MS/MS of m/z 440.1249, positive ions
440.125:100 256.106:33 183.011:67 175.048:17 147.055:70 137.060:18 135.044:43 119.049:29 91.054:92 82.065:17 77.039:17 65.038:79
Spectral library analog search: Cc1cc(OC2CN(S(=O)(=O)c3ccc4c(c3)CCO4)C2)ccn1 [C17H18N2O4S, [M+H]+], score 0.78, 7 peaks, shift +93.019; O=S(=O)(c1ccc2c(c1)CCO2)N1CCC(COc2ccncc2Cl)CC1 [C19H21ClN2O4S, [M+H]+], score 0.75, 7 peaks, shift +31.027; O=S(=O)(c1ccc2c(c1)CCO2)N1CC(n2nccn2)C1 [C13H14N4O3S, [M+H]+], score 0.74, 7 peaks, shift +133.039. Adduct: [M+H]+. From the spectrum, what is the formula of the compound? C20H20F3N3O3S. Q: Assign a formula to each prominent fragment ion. 256.106 C12H13F3N3+, 183.011 C8H7O3S+, 175.048 C7H6F3N2+, 119.049 C8H7O+, 91.054 C7H7+, 82.065 C5H8N+, 77.039 C6H5+, 65.038 C5H5+. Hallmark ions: 91.054 = benzyl/tropylium; 77.039 = phenyl. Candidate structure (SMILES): O=S(=O)(c1ccc2c(c1)CCO2)N1CCC2CN(c3ccc(C(F)(F)F)cn3)CC21. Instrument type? Orbitrap ID-X, MSn scans merged into one pseudo-MS2. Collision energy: NCE 20/40/45/60 merged.
